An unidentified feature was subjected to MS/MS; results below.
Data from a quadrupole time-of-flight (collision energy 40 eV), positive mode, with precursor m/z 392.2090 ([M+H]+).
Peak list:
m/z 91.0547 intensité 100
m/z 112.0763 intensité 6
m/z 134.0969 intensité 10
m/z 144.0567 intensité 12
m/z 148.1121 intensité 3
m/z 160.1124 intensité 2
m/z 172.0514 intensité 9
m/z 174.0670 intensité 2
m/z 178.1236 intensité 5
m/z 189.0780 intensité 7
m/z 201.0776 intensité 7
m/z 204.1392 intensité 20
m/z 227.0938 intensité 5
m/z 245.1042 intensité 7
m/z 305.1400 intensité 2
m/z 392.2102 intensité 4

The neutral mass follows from [M+H]+ as 392.2090 - 1.0073 = 391.2017 Da.
Elemental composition C22H25N5O2 (+2.3 ppm, RDBE 13), picked from 63 formulas within 10 ppm.
My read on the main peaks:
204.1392 C13H18NO+, loss of C9H8N4O
172.0514 C9H6N3O+, loss of C13H20N2O
144.0567 C8H6N3+, loss of C14H20N2O2
134.0969 C9H12N+, loss of C13H14N4O2
91.0547 C7H7+, loss of C15H19N5O2; benzyl/tropylium
In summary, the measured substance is O=C(NCC1CN(Cc2ccccc2)CCCO1)c1cc(-n2cccn2)ccn1, of composition C22H25N5O2.
